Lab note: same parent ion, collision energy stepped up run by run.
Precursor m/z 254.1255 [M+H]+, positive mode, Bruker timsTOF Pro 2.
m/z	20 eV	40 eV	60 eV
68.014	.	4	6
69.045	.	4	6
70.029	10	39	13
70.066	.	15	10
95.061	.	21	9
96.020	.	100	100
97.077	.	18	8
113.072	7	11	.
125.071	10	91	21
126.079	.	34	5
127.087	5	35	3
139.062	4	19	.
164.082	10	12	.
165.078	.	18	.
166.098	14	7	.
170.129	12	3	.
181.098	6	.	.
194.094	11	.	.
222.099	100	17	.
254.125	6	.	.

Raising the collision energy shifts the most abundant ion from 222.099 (C9H12N5O2+) to 96.020 (C3H2N3O+).
Identify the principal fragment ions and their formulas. 222.099 C9H12N5O2+, 165.078 C7H9N4O+, 139.062 C5H7N4O+, 127.087 C6H11N2O+, 126.079 C4H8N5+, 125.071 C6H9N2O+, 113.072 C5H9N2O+, 97.077 C5H9N2+
Chemical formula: C10H15N5O3
Structure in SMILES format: COCCN1CCN(C(=O)c2c[nH]nn2)CC1=O
